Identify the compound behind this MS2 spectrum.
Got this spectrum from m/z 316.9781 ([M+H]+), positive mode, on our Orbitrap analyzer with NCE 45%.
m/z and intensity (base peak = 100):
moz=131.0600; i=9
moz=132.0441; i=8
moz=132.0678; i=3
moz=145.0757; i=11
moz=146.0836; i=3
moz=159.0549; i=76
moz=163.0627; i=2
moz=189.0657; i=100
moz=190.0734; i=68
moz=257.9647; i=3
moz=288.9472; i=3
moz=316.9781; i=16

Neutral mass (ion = [M+H]+): 316.9781 - 1.0073 = 315.9708 Da.
Allowing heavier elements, C10H9IN2O2 fits at -0.2 ppm (RDBE 7).
Breaking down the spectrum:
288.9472 C8H6IN2O2+, loss of ethylene (C2H4)
257.9647 C8H7IN2+, loss of C2H3O2
190.0734 C10H10N2O2+, loss of an iodine radical (I)
189.0657 C10H9N2O2+, loss of hydrogen iodide (HI)
159.0549 C9H7N2O+, loss of CH3IO
145.0757 C9H9N2+, loss of CHIO2
131.0600 C8H7N2+, loss of C2H3IO2
The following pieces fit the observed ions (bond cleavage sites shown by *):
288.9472 *OC(=O)c1ccc2c(I)n(*)nc2c1
257.9647 *c1ccc2c(I)n(C)nc2c1
190.0734 *c1c2ccc(C(=O)OC)cc2nn1C
189.0657 *c1c2ccc(C(=O)OC)cc2nn1C
Formula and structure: C10H9IN2O2; COC(=O)c1ccc2c(I)n(C)nc2c1
